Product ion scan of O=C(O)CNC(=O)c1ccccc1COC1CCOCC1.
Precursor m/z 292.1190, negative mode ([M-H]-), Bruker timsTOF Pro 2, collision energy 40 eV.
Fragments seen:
strong (>30%): 91.0547 [C7H7-] 131.0374 [C8H5NO-] 146.0610 [C9H8NO-]
medium (5-30%): 77.0392 [C6H5-] 102.0345 [C7H4N-] 119.0492 [C8H7O-] 134.0610 [C8H8NO-] 144.0452 [C9H6NO-]
CCS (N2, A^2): 182.8
